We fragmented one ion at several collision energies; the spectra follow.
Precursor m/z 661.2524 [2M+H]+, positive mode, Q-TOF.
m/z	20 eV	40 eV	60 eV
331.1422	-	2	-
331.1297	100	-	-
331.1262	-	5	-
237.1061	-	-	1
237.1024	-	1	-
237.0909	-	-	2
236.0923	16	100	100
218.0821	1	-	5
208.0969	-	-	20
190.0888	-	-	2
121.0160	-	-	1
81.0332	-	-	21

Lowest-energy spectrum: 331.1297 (C17H19N2O5+) on top. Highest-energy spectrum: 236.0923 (C12H14NO4+) on top.
Major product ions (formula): 331.1297 C17H19N2O5+; 236.0923 C12H14NO4+; 208.0969 C11H14NO3+; 81.0332 C5H5O+
Based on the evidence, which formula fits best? C17H18N2O5
Propose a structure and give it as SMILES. O=C(O)C1CCCN(C(=O)c2ccc(Cn3ccccc3=O)o2)C1
